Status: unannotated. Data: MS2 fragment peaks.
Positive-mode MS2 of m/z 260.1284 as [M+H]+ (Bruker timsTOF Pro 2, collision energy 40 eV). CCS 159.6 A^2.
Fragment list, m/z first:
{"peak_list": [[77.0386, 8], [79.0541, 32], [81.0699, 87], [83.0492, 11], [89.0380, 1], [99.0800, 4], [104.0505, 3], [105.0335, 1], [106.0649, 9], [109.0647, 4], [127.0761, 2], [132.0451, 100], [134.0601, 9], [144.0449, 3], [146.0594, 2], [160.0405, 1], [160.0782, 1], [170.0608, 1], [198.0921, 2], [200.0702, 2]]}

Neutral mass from [M+H]+: 260.1284 - 1.0073 = 259.1211 Da.
Formula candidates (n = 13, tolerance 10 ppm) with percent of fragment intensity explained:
C15H17NO3 +1.1 ppm, 100%
C8H17N7OS -1.6 ppm, 62%
C9H18N5O2P +5.1 ppm, 63%
C8H14FN7O2 +7.0 ppm, 65%
C13H14FN5 -8.5 ppm, 98%
In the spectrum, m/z 127.0761 is attributed to C7H11O2+ from C15H17NO3, which C13H14FN5 cannot reproduce.
Since C15H17NO3 explains more fragment intensity than any rival, it was chosen (+1.1 ppm, RDBE 8).
Major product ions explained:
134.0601 C8H8NO+, loss of C7H10O2
132.0451 C8H6NO+, loss of C7H12O2
83.0492 C5H7O+, loss of C10H11NO2
81.0699 C6H9+, loss of C9H9NO3
79.0541 C6H7+, loss of C9H11NO3
Proposed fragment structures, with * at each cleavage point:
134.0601 *Nc1ccc2ccoc2c1
132.0451 *Nc1ccc2ccoc2c1
Taken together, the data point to c12cc(NC(=O)C3CCCOCC3)ccc1cco2 (C15H17NO3).
